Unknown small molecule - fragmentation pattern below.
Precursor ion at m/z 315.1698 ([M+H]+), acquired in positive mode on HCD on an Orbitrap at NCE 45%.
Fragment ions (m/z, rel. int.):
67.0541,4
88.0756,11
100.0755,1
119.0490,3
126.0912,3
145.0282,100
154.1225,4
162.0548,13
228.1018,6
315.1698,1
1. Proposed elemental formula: C18H22N2O3
2. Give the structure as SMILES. c1cccc2oc(C(=O)NCC3(N4CCOCC4)CCC3)cc12
